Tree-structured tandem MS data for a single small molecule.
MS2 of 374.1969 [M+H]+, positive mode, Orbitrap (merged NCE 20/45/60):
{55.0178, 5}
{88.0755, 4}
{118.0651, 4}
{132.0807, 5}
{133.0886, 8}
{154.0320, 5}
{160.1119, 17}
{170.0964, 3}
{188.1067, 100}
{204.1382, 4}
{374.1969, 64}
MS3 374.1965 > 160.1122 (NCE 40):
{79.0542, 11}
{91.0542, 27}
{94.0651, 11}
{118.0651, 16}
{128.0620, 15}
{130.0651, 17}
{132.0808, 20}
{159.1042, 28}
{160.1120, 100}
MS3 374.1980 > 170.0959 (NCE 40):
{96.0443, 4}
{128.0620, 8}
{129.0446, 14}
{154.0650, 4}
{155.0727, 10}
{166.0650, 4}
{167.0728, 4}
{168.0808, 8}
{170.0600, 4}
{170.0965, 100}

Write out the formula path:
C22H24N5O+ -(C11H10N4O)-> C11H14N+
C22H24N5O+ -(C10H12N4O)-> C12H12N+
1. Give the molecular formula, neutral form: C22H23N5O
2. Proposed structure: Cc1nc(NCc2cccc(N3CCCCC3=O)c2)cc(-c2ccccn2)n1
